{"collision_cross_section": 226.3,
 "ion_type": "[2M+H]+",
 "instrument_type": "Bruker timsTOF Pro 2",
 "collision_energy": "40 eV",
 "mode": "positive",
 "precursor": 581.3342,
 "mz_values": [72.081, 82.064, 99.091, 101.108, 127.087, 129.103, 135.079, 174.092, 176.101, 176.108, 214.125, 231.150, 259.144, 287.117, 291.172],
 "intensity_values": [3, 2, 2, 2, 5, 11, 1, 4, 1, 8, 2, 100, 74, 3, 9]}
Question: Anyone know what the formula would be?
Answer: C16H22N2O3
Question: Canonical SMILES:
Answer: COCc1cccc(CC(=O)N2CCCNC(=O)C2C)c1
Question: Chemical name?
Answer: 4-{2-[3-(methoxymethyl)phenyl]acetyl}-3-methyl-1,4-diazepan-2-one
